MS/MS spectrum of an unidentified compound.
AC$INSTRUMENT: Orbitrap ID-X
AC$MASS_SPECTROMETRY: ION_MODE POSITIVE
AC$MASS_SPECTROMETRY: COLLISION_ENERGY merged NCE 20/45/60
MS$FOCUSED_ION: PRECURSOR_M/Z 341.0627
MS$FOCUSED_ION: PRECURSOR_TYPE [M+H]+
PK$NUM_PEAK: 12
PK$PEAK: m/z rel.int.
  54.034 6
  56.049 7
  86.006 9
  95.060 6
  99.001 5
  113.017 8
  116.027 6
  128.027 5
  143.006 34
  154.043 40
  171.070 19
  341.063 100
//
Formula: C14H14ClFN4OS
Name: 2-(2-Chloro-6-fluorophenyl)-N-[1-(5-methyl-1,3,4-thiadiazol-2-yl)azetidin-3-yl]acetamide
Smiles: Cc1nnc(N2CC(NC(=O)Cc3c(F)cccc3Cl)C2)s1
